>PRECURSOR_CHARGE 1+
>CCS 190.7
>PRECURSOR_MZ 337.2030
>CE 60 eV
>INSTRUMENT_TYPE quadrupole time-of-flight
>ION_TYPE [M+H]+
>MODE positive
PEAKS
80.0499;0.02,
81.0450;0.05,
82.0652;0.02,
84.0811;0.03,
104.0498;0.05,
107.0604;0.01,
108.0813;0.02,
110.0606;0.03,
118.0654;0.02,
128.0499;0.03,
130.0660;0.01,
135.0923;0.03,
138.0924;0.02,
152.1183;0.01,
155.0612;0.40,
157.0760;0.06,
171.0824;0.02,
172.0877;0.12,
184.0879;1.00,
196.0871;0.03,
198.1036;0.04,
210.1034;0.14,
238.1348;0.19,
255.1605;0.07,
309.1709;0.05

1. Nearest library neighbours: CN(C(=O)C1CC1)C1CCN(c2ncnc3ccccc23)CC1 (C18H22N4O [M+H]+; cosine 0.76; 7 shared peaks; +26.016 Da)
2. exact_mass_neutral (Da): 336.1950
3. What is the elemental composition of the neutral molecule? C20H24N4O
4. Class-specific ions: 84.0811 = tetrahydropyridinium (piperidine type)
5. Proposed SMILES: O=C(NC1CCN(c2ccnc(-c3ccccc3)n2)CC1)C1CCC1
